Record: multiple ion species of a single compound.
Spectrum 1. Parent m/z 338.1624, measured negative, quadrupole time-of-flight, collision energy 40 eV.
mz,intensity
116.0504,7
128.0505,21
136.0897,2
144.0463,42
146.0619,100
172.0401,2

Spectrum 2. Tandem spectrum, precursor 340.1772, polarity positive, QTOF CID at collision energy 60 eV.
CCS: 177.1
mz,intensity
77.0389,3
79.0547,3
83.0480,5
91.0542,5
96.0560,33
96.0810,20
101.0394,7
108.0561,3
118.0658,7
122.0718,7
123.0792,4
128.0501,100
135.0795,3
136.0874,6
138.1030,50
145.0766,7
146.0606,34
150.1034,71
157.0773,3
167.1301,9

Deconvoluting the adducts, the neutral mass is 339.1697 from 338.1624 as [M-H]-; 339.1699 from 340.1772 as [M+H]+.
{"formula": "C18H21N5O2", "fragments": "from the [M+H]+ precursor, 150.1034 C8H12N3+; 146.0606 C9H8NO+; 138.1030 C7H12N3+; 128.0501 C9H6N+; 96.0560 C4H6N3+", "smiles": "O=C1CC(C(=O)NCc2nnc3n2CCCCC3)c2ccccc2N1", "name": "2-oxo-N-({5H,6H,7H,8H,9H-[1,2,4]triazolo[4,3-a]azepin-3-yl}methyl)-1,2,3,4-tetrahydroquinoline-4-carboxamide"}
